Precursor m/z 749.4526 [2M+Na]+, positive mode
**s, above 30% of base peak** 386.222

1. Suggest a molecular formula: C20H30FN3O2
2. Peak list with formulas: 386.222 C20H30FN3NaO2+
3. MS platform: Bruker timsTOF Pro 2
4. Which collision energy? 20 eV
5. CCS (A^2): 269.6
